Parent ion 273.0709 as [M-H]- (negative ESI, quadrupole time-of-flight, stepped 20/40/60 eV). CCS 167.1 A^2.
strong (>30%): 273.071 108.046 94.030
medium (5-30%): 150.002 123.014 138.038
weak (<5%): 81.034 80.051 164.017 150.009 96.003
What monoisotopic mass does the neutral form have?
274.0776
Precursor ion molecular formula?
C14H13N2O2S-
Main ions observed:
150.002 C7H4NOS-; 138.038 C7H8NS-; 123.014 C6H5NS-; 108.046 C6H6NO-; 94.030 C5H4NO-
Annotation, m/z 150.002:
C7H4NOS-
Which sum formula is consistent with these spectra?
C14H14N2O2S
Note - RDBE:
9
Give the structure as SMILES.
CSc1cccc(NC(=O)Cn2ccccc2=O)c1
